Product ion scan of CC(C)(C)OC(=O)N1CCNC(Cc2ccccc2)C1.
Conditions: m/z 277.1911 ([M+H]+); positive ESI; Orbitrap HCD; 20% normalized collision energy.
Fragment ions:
big peaks, > 30 %: 177.139 [C11H17N2+]	221.129 [C12H17N2O2+]
mid-size peaks, 5–30 %: 57.070 [C4H9+]
